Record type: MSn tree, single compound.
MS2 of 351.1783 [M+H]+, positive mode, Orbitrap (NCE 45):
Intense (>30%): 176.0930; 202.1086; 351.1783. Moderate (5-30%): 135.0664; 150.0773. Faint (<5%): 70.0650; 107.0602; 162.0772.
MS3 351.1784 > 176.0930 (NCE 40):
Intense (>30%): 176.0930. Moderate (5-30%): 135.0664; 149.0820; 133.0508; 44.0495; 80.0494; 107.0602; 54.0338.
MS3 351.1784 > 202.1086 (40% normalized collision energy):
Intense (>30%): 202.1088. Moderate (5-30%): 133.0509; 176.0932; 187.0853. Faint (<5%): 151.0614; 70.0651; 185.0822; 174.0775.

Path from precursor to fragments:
C16H19N10+ -(C8H9N5)-> C8H10N5+
C16H19N10+ -(C6H7N5)-> C10H12N5+
Question: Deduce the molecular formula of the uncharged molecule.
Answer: C16H18N10
Question: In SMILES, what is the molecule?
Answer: Cc1nnc2ccc(N3CCN(c4ncnc5c4ncn5C)CC3)nn12
